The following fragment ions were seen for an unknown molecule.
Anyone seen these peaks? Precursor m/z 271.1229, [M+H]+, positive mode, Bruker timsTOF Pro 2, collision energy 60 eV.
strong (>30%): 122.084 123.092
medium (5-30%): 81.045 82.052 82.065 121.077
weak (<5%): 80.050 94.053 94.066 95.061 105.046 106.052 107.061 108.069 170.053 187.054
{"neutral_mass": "270.1150", "formula": "C11H18N4O2S", "groups": "primary amine; sulfonamide; pyrrolidine; imidazole", "name": "(3R)-1-{5H,6H,7H,8H-imidazo[1,2-a]pyridine-2-sulfonyl}pyrrolidin-3-amine", "smiles": "NC1CCN(S(=O)(=O)c2cn3c(n2)CCCC3)C1"}
